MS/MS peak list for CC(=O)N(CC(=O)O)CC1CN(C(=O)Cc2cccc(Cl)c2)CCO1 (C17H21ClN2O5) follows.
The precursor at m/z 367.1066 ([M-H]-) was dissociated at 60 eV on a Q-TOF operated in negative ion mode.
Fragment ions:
peaks = [(72.045, 383), (96.045, 29), (114.057, 31), (125.017, 32), (150.996, 999), (173.093, 497)]
CCS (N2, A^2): 183.0
